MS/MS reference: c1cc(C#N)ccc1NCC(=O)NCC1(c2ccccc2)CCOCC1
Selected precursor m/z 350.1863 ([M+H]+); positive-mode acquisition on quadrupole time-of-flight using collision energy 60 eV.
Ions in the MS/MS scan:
big peaks (above 30% of base peak): 91.0545 [C7H7+] 131.0608 [C8H7N2+]
mid-size peaks (5-30%): 77.0387 [C6H5+] 102.0341 [C7H4N+] 103.0419 [C7H5N+] 104.0497 [C7H6N+] 115.0545 [C9H7+] 128.0626 [C10H8+] 129.0700 [C10H9+] 142.0777 [C11H10+]
small peaks (below 5%): 105.0704 [C8H9+] 116.0615 [C9H8+]
CCS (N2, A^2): 189.7
